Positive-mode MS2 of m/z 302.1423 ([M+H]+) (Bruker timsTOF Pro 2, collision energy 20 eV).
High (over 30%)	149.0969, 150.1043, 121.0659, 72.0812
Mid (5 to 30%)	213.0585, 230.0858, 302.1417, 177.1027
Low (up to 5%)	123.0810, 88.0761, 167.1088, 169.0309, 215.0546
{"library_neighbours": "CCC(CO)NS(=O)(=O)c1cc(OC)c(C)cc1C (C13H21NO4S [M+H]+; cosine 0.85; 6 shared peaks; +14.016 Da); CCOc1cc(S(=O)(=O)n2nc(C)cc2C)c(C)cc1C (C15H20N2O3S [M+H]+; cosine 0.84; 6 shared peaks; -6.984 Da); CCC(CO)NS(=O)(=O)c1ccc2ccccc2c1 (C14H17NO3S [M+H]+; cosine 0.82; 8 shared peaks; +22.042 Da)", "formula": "C14H23NO4S", "precursor_ion": "C14H24NO4S+", "fragments": "213.0585 C10H13O3S+; 150.1043 C10H14O+; 149.0969 C10H13O+; 121.0659 C8H9O+; 72.0812 C4H10N+", "smiles": "N(C(CC)CO)S(=O)(=O)c1cc(OCC)c(C)cc1C"}
